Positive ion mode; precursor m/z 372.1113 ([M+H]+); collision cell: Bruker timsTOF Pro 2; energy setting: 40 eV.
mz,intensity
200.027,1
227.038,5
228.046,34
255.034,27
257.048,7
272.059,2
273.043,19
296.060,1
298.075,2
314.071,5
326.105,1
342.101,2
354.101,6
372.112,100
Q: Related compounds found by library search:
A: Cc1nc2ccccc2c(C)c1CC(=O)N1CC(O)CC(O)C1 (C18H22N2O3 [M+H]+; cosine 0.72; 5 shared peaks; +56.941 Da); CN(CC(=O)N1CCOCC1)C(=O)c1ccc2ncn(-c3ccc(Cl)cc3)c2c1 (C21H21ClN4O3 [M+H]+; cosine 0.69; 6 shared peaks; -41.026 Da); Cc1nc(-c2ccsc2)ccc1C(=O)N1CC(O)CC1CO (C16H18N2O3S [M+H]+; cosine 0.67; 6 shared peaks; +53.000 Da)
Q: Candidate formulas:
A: C19H18ClN3O3 (+1.0 ppm), C9H18F5N5O3S (-2.8 ppm), C23H18NO2P (-9.4 ppm), C19H17NO7 (+9.5 ppm), C13H17N5O8 (-9.9 ppm); 116 CHNOPSFCl formulas within 10 ppm
Q: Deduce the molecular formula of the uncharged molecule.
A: C19H18ClN3O3
Q: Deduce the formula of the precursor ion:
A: C19H19ClN3O3+
Q: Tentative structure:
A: O=C(c1ccc2ncn(-c3ccc(Cl)cc3)c2c1)N1CC(O)CC1CO
